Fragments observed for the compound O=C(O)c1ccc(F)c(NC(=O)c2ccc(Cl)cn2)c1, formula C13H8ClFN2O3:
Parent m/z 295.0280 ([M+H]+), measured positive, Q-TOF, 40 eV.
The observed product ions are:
76.0190 5
110.0407 10
111.9955 100
130.0059 4
138.0352 7
139.9904 6
277.0176 4
CCS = 167.5
